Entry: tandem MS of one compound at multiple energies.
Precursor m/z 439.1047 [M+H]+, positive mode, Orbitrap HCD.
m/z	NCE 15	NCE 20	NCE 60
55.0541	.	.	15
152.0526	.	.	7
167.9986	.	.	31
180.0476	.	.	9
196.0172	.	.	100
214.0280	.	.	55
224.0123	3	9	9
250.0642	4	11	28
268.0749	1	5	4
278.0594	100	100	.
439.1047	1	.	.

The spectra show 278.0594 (C12H12N3O3S+) as the strongest signal at low energy, with 196.0172 (C7H6N3O2S+) taking its place at high energy.
Which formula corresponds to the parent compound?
C19H17F3N4O3S
Deduced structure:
O=C(Cn1ncc2c(c1=O)N(CC1CC1)C(=O)CS2)Nc1ccccc1C(F)(F)F
